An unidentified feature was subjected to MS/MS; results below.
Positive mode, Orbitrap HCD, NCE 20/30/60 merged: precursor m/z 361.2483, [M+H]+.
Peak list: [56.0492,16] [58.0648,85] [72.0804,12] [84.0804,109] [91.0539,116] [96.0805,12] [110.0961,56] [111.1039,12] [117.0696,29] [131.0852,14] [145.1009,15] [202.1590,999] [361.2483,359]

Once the [M+H]+ adduct is accounted for, M = 361.2483 - 1.0073 = 360.2410 Da.
Entry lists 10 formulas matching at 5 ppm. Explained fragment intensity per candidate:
C19H34F2N2S -0.1 ppm, 28%
C21H32N2O3 -0.7 ppm, 100%
C15H33N6O2P +2.1 ppm, 28%
C14H32N8OS -2.7 ppm, 28%
Best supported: C21H32N2O3, mass error -0.7 ppm, RDBE 7.
Which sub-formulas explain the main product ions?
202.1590 C14H20N+, loss of C7H13NO3
110.0961 C7H12N+, loss of C14H21NO3
91.0539 C7H7+, loss of C14H26N2O3; benzyl/tropylium
84.0804 C5H10N+, loss of C16H23NO3; tetrahydropyridinium (piperidine type)
58.0648 C3H8N+, loss of C18H25NO3
Substructure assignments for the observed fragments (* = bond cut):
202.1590 *C(C)N1CCC(Cc2ccccc2)CC1
110.0961 *C1CCN(C(*)C)CC1
91.0539 *Cc1ccccc1
Output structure N(C(=O)C(C)N1CCC(Cc2ccccc2)CC1)C(C(=O)O)C(C)CC, formula C21H32N2O3.
